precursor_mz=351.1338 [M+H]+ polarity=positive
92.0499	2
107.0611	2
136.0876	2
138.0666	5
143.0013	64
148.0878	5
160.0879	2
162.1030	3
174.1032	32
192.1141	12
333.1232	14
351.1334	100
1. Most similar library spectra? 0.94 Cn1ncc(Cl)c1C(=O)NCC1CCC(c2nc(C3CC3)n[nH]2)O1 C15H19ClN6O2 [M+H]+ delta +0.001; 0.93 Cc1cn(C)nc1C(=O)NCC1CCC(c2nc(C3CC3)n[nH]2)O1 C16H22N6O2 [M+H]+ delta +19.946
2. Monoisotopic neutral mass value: 350.1258
3. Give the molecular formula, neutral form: C15H19ClN6O2
4. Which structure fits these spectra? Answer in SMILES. Cn1cc(Cl)c(C(=O)NCC2CCC(c3nc(C4CC4)n[nH]3)O2)n1
5. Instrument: Bruker timsTOF Pro 2
6. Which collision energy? stepped 20/40/60 eV
7. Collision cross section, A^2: 179.8
